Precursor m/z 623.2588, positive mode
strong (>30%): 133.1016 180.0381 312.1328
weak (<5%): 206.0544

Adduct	[2M+H]+
Formula	C15H16F3N3O
Smiles	Cc1cccc(C(C)NC(=O)c2nc[nH]c2C(F)(F)F)c1C
Name	N-[1-(2,3-dimethylphenyl)ethyl]-5-(trifluoromethyl)-1H-imidazole-4-carboxamide
Instrument	Bruker timsTOF Pro 2
Collision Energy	20 eV
Ccs	238.7
